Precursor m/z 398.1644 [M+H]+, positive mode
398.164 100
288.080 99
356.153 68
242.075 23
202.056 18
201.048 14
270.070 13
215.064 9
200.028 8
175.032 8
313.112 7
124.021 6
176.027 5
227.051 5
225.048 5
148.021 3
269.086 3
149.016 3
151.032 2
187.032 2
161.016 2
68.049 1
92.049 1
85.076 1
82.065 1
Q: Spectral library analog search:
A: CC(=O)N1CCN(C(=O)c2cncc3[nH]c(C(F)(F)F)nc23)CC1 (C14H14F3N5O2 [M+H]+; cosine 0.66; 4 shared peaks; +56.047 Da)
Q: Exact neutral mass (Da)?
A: 397.1572
Q: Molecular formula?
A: C20H23N5O2S
Q: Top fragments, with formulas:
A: 356.153 C18H22N5OS+, 313.112 C16H17N4OS+, 270.070 C14H12N3OS+, 242.075 C13H12N3S+, 225.048 C13H9N2S+, 200.028 C10H6N3S+
Q: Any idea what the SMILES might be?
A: CC(=O)N1CCN(C(=O)c2cc(C(C)C)n(-c3nc4ccccc4s3)n2)CC1
Q: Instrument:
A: Orbitrap ID-X
Q: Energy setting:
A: stepped or merged NCE 20/30/60
